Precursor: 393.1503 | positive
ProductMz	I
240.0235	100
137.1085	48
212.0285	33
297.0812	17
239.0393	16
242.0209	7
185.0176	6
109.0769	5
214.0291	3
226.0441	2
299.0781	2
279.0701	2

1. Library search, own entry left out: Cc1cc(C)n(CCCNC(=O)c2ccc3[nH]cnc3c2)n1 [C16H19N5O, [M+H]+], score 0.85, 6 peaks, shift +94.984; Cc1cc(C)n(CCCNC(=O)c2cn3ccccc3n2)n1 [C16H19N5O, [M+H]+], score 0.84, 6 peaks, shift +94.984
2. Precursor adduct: [M+H]+
3. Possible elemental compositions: C19H24F4O2S (-0.7 ppm), C20H20N6OS (+2.8 ppm), C11H24Cl2F2N8O (+3.1 ppm), C16H20N6O6 (-3.6 ppm), C20H23F2N2O2P (-8.9 ppm); 143 CHNOPSFCl formulas within 10 ppm
4. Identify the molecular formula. C20H20N6OS
5. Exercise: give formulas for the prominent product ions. 297.0812 C15H13N4OS+, 240.0235 C12H6N3OS+, 239.0393 C12H7N4S+, 212.0285 C11H6N3S+, 137.1085 C8H13N2+
6. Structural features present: amide; benzene ring; pyrazole; thiazole
7. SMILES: Cc1cc(C)n(CCCNC(=O)c2nccnc2-c2nc3ccccc3s2)n1
8. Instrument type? Bruker timsTOF Pro 2
9. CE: 40 eV
10. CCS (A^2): 185.1
